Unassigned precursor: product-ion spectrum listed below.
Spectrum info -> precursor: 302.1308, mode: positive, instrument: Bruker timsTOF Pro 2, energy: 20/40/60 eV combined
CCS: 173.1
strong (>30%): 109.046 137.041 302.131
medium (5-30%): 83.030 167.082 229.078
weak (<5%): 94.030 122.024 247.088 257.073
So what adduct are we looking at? [M+H]+. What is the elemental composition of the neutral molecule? C16H16FN3O2. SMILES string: Cc1ccc(F)cc1C(=O)Nc1ccnc(C(=O)N(C)C)c1.
